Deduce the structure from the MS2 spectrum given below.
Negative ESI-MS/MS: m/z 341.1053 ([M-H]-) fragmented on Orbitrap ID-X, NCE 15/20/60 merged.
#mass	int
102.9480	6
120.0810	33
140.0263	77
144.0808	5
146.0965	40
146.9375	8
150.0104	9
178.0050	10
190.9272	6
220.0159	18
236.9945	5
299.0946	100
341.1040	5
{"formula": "C19H19ClN2O2", "smiles": "c1cc(CC)ccc1NC1CC(=O)N(c2ccc(Cl)cc2C)C1=O"}
